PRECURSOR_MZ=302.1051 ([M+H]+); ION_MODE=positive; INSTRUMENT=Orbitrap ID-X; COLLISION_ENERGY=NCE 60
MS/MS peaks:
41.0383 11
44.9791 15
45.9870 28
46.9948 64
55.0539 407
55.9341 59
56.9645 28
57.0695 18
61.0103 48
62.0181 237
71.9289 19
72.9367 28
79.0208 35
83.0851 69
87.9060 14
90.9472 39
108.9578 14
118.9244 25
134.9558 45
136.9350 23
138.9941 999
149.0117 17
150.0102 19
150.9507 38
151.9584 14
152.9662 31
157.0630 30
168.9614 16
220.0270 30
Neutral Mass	301.0982
Precursor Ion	C16H17ClN3O+
Formula	C16H16ClN3O
Rdbe	10
Groups	nitrile; benzene ring; aryl chloride
Smiles	N#Cc1nc(-c2ccccc2Cl)oc1NC1CCCCC1
Name	2-(2-chlorophenyl)-5-(cyclohexylamino)-1,3-oxazole-4-carbonitrile
